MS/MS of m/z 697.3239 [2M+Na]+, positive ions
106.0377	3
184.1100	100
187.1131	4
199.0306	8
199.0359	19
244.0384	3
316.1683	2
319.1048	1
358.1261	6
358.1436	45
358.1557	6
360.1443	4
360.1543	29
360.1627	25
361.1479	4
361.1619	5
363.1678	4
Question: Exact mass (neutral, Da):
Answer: 337.1678
Question: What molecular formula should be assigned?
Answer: C21H23NO3
Question: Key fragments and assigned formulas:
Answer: 360.1543 C21H23NNaO3+, 199.0359 C10H8NaO3+, 187.1131 C13H15O+, 184.1100 C11H15NNa+
Question: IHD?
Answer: 11
Question: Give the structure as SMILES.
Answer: Cc1cccc(CC2CN(C(=O)CC(C(=O)O)c3ccccc3)C2)c1
Question: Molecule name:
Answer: 4-{3-[(3-methylphenyl)methyl]azetidin-1-yl}-4-oxo-2-phenylbutanoic acid
Question: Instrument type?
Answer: Bruker timsTOF Pro 2
Question: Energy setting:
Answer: 60 eV
Question: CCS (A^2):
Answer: 273.6
